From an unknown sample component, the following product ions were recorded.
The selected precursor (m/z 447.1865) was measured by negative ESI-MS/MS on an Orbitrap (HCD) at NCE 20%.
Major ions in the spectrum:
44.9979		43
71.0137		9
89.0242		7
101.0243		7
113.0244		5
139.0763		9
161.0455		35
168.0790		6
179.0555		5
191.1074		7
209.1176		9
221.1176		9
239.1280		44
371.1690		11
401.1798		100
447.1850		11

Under [M+HCOO]-, neutral M equals 447.1865 - 44.9982 = 402.1883 Da.
There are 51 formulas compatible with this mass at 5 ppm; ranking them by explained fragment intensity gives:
C18H25F3N4O3 +1.0 ppm, 100%
C16H22N10O3 +1.6 ppm, 100%
C19H30O9 -1.7 ppm, 100%
Rather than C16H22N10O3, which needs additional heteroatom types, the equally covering C19H30O9 is selected (-1.7 ppm, RDBE 5).
Interpreting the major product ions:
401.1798 C19H29O9-, loss of formic acid from the adduct (CH2O2)
371.1690 C18H27O8-, loss of C2H4O3
239.1280 C13H19O4-, loss of C7H12O7
221.1176 C13H17O3-, loss of C7H14O8
209.1176 C12H17O3-, loss of C8H14O8
161.0455 C6H9O5-, loss of C14H22O6
139.0763 C8H11O2-, loss of C12H20O9
71.0137 C3H3O2-, loss of C17H28O9
44.9979 CHO2-, loss of C19H30O9
Portions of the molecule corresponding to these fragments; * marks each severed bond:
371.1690 *C1OC(OC(C)C=CC2(O)C3(C)COC2(C)CC(=O)C3)C(O)C(O)C1O
239.1280 *OC(C)C=CC1(O)C2(C)COC1(C)CC(=O)C2
221.1176 *C(C)C=CC1(O)C2(C)COC1(C)CC(=O)C2
161.0455 *C1OC(CO)C(O)C(O)C1O
Taken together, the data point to Spionoside B (C19H30O9; CC(C=CC1(O)C2(C)COC1(C)CC(=O)C2)OC1OC(CO)C(O)C(O)C1O).
NP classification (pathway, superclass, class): Terpenoids / Apocarotenoids
Genus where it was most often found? Capparis
